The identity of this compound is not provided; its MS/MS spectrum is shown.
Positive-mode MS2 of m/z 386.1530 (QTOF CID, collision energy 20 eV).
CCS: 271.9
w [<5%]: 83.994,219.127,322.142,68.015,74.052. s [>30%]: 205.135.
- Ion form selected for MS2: [M+H]+
- Give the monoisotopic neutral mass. 385.1460
- Best-matching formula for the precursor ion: C20H24N3O3S+
- Peak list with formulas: 68.015 C3H2NO+
- Fragment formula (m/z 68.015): C3H2NO+
- The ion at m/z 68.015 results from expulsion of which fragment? C17H22N2O2S
- Top-ranked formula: C20H23N3O3S
- Degree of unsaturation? 11
- Please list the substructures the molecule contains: amide; benzene ring; piperidine; thiophene
- Which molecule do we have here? N-phenyl-1-{2-[(thiophen-2-yl)formamido]propanoyl}piperidine-4-carboxamide
- SMILES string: CC(NC(=O)c1cccs1)C(=O)N1CCC(C(=O)Nc2ccccc2)CC1
